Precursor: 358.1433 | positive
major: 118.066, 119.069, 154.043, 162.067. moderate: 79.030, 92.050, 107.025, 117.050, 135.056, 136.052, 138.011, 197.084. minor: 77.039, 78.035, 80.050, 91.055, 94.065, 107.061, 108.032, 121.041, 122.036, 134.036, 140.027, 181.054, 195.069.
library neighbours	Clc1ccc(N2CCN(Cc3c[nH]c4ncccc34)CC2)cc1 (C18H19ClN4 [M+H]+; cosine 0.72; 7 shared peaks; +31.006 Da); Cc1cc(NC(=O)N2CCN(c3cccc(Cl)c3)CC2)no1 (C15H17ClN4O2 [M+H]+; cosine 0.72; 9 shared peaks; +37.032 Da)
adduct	[M+H]+
candidate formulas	C21H21F2NS (-0.7 ppm), C18H20ClN5O (+1.1 ppm), C12H21F2N3O7 (+3.5 ppm), C13H26ClFN3O3P (-6.8 ppm), C14H15F4N7 (+9.8 ppm); 71 CHNOPSFCl formulas within 10 ppm
formula	C18H20ClN5O
fragments	154.043 C8H9ClN+; 118.066 C8H8N+; 92.050 C6H6N+
smiles	O=C(Nc1ccc(C2CC2)nn1)N1CCN(c2ccccc2Cl)CC1
name	4-(2-chlorophenyl)-N-(6-cyclopropylpyridazin-3-yl)piperazine-1-carboxamide
instrument	Bruker timsTOF Pro 2
collision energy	60 eV
ccs	192.9
